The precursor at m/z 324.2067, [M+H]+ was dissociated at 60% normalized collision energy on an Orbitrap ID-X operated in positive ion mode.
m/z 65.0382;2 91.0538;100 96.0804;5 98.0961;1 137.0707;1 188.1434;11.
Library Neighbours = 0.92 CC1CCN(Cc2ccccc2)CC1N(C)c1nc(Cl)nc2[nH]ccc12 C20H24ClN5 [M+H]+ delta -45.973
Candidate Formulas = C12H29N5O3S (+1.0 ppm), C20H25N3O (-1.0 ppm), C15H25F4N3 (+3.0 ppm); 7 CHNOPSFCl formulas within 5 ppm
Formula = C20H25N3O
Precursor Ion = C20H26N3O+
Fragments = 188.1434 C13H18N+; 96.0804 C6H10N+; 91.0538 C7H7+
Diagnostic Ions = 91.0538 = benzyl/tropylium
Smiles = O=c1ccc(C2CC2)nn1CC1CCN(Cc2ccccc2)CC1
